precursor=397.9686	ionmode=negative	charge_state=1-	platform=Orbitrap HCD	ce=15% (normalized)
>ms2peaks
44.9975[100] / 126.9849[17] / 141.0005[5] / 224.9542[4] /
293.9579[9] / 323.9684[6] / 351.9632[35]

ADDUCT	[M+HCOO]-
FORMULA	C14H12BrNO3S
PRECURSOR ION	C15H13BrNO5S-
FRAGMENTS	351.9632 C14H11BrNO3S-; 126.9849 C5H3O2S-; 44.9975 CHO2-
RDBE	9
GROUPS	ester, amide, benzene ring, thiophene, aryl bromide
SMILES	O=C(COC(=O)c1ccsc1)NCc1ccc(Br)cc1
